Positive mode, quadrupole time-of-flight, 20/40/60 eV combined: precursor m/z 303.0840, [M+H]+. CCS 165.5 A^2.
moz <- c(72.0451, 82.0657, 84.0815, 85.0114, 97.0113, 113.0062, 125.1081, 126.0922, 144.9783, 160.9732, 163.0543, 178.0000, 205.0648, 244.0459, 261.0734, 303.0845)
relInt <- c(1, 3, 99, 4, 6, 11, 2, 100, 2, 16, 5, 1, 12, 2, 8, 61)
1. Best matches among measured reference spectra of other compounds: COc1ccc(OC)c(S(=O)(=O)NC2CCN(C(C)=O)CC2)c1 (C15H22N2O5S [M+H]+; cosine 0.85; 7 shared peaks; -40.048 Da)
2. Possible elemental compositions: C12H18N2O3S2 (+2.8 ppm), C13H6N10 (-3.2 ppm), C9H16F2N2O5S (+6.4 ppm); 57 CHNOPSFCl formulas within 10 ppm
3. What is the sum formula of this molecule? C12H18N2O3S2
4. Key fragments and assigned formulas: 160.9732 C5H5O2S2+; 126.0922 C7H12NO+; 84.0815 C5H10N+
5. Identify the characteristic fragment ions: 84.0815 = tetrahydropyridinium (piperidine type)
6. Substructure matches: amide; sulfonamide; piperidine; thiophene
7. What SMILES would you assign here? CC(=O)N1CCC(NS(=O)(=O)c2ccc(C)s2)CC1
